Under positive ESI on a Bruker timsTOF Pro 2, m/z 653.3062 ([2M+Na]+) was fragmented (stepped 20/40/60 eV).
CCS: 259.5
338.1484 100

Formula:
C17H21N3O3
